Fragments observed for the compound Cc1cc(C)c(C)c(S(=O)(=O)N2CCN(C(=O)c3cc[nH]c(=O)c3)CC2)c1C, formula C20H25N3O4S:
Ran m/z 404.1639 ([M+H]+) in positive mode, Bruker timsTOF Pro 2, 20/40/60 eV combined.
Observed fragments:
133.1017,1000(C10H13+) 404.1644,501(C20H26N3O4S+) 340.2027,216 105.0703,181 91.0546,75 117.0704,51(C9H9+) 206.0930,48(C10H12N3O2+) 118.0781,45(C9H10+) 95.0371,37(C5H5NO+) 115.0548,36(C9H7+) 85.0768,32(C4H9N2+) 131.0861,32(C10H11+)
CCS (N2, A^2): 198.5
